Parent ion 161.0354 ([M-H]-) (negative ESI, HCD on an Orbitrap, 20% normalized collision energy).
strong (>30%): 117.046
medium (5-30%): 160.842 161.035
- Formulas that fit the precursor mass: C8H6N2O2 (-1.5 ppm)
- Composition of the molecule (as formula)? C8H6N2O2
